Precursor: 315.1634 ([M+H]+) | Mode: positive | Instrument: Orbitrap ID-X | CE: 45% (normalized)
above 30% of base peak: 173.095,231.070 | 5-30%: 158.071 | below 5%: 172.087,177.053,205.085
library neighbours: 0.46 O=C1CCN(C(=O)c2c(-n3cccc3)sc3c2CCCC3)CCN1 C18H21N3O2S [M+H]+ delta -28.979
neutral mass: 314.1565
formula: C17H22N4S
precursor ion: C17H23N4S+
smiles: c12cc(CC)ccc1[nH]c1nc(SCCCCCC)nnc12
name: 8-ethyl-3-(hexylsulfanyl)-5H-[1,2,4]triazino[5,6-b]indole
